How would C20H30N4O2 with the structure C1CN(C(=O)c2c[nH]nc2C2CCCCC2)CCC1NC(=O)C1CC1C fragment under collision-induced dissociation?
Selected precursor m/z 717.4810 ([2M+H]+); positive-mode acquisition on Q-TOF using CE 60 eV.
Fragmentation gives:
+++ > 30 %: 183.150 [C10H19N2O+]; 177.102 [C10H13N2O+] | + ≤ 5 %: 159.092 [C10H11N2+]
